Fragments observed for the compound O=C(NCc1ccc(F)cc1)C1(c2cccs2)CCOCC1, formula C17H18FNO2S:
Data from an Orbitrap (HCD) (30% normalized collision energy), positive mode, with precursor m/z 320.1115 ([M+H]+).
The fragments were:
HIGH: m/z 109.0444, 167.0524
MID: m/z 83.0488, 135.0602, 137.0416
LOW: m/z 97.0104, 123.0257, 125.0052, 139.0211, 149.0420, 163.0556, 275.0902
